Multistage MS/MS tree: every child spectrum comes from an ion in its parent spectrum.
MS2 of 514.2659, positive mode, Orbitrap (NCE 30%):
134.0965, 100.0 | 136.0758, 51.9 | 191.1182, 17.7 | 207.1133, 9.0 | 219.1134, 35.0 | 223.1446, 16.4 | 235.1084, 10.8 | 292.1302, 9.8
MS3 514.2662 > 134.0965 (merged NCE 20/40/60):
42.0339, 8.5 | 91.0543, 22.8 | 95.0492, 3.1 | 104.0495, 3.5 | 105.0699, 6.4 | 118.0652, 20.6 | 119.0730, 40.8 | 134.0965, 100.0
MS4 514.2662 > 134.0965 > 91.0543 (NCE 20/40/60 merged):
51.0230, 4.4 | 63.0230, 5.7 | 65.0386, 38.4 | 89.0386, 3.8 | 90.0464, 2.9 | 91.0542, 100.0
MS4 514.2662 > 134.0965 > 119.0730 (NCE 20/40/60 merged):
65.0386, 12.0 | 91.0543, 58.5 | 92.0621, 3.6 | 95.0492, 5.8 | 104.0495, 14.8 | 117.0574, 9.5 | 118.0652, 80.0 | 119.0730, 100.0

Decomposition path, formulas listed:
C26H36N5O6+ -(C17H24N4O6)-> C9H12N+ -(C2H5N)-> C7H7+
C26H36N5O6+ -(C17H24N4O6)-> C9H12N+ -(CH3)-> C8H9N+
1. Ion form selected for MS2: [M+H]+
2. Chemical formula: C26H35N5O6
3. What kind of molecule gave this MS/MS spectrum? Amino acids, peptides, and analogues
4. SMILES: CC(NC(=O)C(N)Cc1ccc(O)cc1)C(=O)NCC(=O)N(C)C(Cc1ccccc1)C(=O)NCCO
5. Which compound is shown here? DAMGO
